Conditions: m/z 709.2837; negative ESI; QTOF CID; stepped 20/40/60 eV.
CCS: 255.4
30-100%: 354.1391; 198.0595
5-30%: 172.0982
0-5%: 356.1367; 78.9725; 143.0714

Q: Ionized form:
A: [2M-H]-
Q: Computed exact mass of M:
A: 355.1453
Q: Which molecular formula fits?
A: C17H25NO5S
Q: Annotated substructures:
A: carboxylic acid; sulfonamide; benzene ring
Q: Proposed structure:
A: CCc1ccc(CS(=O)(=O)NCC(C(=O)O)C2CCOCC2)cc1
